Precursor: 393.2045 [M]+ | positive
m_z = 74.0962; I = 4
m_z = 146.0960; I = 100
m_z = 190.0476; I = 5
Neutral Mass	393.2052
Candidate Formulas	C23H27N3O3 (-0.5 ppm), C13H25F2N9O3 (+0.5 ppm), C19H31F3NO2P (+1.5 ppm), C17H33Cl2N5O (-3.0 ppm); 31 CHNOPSFCl formulas within 5 ppm
Formula	C23H27N3O3
Fragments	146.0960 C10H12N+
Groups	amide; aniline nitrogen; benzene ring; morpholine
Smiles	CC(C(=O)NCc1ccc(C(=O)N2CCOCC2)cc1)N1CCc2ccccc21
Instrument	Orbitrap ID-X
Collision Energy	NCE 20%
